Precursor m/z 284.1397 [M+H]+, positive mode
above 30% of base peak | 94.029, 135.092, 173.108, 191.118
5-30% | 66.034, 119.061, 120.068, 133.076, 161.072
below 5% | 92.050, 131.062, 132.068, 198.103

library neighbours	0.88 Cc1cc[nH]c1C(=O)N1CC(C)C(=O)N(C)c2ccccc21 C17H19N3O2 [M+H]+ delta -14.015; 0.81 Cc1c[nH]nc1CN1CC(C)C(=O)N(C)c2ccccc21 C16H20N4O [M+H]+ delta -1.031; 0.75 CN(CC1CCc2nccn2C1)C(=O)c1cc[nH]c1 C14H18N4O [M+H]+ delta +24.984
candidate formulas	C7H19FN7O2P (+0.8 ppm), C16H17N3O2 (+1.2 ppm), C13H21ClF3N (+3.4 ppm), C8H21N5O4S (+3.5 ppm), C10H19F2N3O4 (-6.8 ppm); 22 CHNOPSFCl formulas within 10 ppm
formula	C16H17N3O2
groups	amide, lactam, benzene ring
name	1,3-dimethyl-5-(1H-pyrrole-2-carbonyl)-2,3,4,5-tetrahydro-1H-1,5-benzodiazepin-2-one
smiles	CC1CN(C(=O)c2ccc[nH]2)c2ccccc2N(C)C1=O
instrument	Bruker timsTOF Pro 2
collision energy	stepped 20/40/60 eV
ccs	161.7
